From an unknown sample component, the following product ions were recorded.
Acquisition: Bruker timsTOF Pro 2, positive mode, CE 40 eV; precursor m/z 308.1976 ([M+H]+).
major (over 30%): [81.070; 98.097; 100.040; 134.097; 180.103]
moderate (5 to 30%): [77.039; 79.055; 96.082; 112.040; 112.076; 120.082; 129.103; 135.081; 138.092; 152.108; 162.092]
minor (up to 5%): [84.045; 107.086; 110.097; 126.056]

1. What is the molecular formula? C16H25N3O3
2. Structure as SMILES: CC1CN(C(=O)CCc2ncc(C(C)(C)C)o2)CC1C(N)=O
